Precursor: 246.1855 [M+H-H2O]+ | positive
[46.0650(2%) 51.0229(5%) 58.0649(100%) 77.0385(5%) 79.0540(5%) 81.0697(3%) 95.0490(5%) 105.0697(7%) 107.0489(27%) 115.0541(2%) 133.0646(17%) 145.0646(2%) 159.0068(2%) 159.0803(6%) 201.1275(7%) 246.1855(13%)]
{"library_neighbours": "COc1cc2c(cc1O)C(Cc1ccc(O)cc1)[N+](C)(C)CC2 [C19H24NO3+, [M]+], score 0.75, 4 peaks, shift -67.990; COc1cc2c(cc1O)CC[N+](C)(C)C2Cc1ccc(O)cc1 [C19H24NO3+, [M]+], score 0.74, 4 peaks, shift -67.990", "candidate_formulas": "C16H25NO2 (+1.0 ppm), C9H25N7S (-1.6 ppm), C13H26FNO3 (-3.4 ppm), C11H26ClN5 (+4.2 ppm)", "formula": "C16H25NO2", "precursor_ion": "C16H24NO+", "fragments": "201.1275 C14H17O+; 133.0646 C9H9O+; 107.0489 C7H7O+; 105.0697 C8H9+; 58.0649 C3H8N+", "neutral_losses": "C2H7N (dimethylamine or ethylamine) to 201.1275", "diagnostic_ions": "77.0385 = phenyl; 58.0649 = dimethyliminium", "groups": "phenol; alcohol; tertiary amine; benzene ring", "smiles": "CN(C)CC(c1ccc(O)cc1)C1(O)CCCCC1", "name": "Desvenlafaxine", "instrument": "Orbitrap ID-X, MSn scans merged into one pseudo-MS2", "collision_energy": "stepped or merged NCE 20/30/40/60"}
